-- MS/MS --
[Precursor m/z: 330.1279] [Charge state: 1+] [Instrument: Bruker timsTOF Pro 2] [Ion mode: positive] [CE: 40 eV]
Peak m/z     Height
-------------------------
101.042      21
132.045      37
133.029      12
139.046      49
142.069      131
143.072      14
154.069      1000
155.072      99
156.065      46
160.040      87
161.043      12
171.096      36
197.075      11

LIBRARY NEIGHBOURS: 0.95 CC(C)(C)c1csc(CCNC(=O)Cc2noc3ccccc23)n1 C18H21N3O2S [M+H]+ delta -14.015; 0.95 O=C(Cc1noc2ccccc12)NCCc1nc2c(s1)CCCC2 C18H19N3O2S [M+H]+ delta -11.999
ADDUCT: [M+H]+
NEUTRAL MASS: 329.1198
FORMULA: C17H19N3O2S
FRAGMENTS: 160.040 C9H6NO2+; 154.069 C8H12NS+; 142.069 C7H12NS+
SMILES: CCc1nc(CCNC(=O)Cc2noc3ccccc23)sc1C
